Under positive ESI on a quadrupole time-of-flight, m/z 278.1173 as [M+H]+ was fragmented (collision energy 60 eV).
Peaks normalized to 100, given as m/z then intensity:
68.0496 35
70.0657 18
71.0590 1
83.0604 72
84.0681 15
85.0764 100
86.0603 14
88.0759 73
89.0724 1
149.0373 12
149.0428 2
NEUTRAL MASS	277.1096
PRECURSOR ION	C10H20N3O4S+
FRAGMENTS	88.0759 C4H10NO+, 85.0764 C4H9N2+, 83.0604 C4H7N2+
FORMULA	C10H19N3O4S
RDBE	3
GROUPS	amide; sulfonamide; piperazine; morpholine
SMILES	CC(=O)N1CCN(S(=O)(=O)N2CCOCC2)CC1
